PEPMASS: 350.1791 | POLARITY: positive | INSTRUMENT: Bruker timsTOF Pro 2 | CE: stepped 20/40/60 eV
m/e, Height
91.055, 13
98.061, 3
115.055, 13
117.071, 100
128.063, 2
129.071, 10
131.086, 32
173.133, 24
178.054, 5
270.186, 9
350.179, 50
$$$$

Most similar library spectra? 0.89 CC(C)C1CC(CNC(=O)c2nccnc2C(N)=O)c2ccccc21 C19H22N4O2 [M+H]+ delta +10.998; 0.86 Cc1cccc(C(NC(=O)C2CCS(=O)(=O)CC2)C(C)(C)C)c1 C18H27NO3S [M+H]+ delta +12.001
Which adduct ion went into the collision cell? [M+H]+
Candidate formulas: C19H27NO3S (+1.9 ppm), C16H26ClF2N3O (-4.1 ppm), C14H27F4NO2S (+5.6 ppm); 39 CHNOPSFCl formulas within 10 ppm
Which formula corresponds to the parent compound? C19H27NO3S
Hallmark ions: 91.055 = benzyl/tropylium
Substance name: 1-methanesulfonyl-N-{[(1R,3S)-3-(propan-2-yl)-2,3-dihydro-1H-inden-1-yl]methyl}cyclobutane-1-carboxamide
Structure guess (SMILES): CC(C)C1CC(CNC(=O)C2(S(C)(=O)=O)CCC2)c2ccccc21
